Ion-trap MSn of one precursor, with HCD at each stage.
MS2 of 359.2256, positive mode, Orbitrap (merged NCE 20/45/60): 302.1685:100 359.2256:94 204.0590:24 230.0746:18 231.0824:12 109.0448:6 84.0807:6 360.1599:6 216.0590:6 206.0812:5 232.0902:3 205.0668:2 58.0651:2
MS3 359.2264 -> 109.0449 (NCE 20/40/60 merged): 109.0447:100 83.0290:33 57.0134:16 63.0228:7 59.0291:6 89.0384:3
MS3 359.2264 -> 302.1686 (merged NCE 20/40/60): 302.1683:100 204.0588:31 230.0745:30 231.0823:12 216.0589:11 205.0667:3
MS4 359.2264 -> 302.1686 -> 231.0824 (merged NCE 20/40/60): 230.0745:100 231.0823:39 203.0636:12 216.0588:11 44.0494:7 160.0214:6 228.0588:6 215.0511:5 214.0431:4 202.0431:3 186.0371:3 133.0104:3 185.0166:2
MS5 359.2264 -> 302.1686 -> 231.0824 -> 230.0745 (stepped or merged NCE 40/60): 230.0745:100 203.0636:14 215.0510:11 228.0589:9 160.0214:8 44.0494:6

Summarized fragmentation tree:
C20H31N4S+ -(C3H7N)-> C17H24N3S+ -(C5H11)-> C12H13N3S+ -(H)-> C12H12N3S+
{"adduct": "[M+H]+", "formula": "C20H30N4S", "smiles": "CCC(C)(C)C1CCc2sc3ncnc(N4CCN(C)CC4)c3c2C1"}
